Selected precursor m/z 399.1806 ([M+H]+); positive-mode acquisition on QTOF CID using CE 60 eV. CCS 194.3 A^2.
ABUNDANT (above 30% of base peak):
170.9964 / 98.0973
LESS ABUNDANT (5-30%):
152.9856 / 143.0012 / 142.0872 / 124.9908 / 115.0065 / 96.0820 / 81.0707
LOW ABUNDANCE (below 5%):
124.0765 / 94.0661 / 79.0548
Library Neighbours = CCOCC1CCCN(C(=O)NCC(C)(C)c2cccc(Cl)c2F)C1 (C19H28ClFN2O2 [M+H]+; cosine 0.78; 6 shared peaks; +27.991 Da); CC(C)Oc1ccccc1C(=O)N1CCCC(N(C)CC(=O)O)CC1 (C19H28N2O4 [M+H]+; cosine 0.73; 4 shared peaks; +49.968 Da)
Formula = C18H27ClN4O4
Smiles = CC(C)Oc1ncc(Cl)cc1NC(=O)N1CCCC(N(C)CC(=O)O)CC1
